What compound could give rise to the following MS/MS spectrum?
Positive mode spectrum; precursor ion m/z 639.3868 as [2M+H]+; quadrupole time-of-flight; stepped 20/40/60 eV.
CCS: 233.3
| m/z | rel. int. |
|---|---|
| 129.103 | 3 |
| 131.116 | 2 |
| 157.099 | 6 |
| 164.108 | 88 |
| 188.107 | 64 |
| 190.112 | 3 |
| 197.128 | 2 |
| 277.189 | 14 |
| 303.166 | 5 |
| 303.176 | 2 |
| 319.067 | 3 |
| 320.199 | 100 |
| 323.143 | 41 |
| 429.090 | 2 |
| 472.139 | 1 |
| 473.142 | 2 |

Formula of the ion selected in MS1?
C34H51N6O6+
Annotated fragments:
320.199 C17H26N3O3+, 188.107 C12H14NO+, 164.108 C10H14NO+, 157.099 C7H13N2O2+
What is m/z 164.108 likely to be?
C10H14NO+
Provide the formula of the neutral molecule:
C17H25N3O3
DBE:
7
Structural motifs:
amide; urea; benzene ring
Best-matching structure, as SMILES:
CCC(C)C(NC(N)=O)C(=O)N1Cc2ccccc2OCC1C
